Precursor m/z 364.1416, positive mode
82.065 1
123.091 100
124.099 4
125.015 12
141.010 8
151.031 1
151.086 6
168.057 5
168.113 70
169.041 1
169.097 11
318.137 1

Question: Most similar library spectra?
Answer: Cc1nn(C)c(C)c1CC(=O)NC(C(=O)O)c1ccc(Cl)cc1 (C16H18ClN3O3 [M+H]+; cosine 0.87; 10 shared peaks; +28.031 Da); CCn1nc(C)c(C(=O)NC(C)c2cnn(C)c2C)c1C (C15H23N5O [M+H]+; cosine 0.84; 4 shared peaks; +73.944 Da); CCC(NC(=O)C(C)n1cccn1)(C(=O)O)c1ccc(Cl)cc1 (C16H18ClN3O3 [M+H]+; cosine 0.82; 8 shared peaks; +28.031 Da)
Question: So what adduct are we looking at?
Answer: [M+H]+
Question: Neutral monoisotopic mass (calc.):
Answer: 363.1350
Question: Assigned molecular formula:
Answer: C18H22ClN3O3
Question: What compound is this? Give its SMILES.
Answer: CCC(NC(=O)Cc1c(C)nn(C)c1C)(C(=O)O)c1ccc(Cl)cc1
Question: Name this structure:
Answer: 2-(4-chlorophenyl)-2-[2-(1,3,5-trimethyl-1H-pyrazol-4-yl)acetamido]butanoic acid
Question: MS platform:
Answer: Orbitrap ID-X
Question: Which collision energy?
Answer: 45% (normalized)
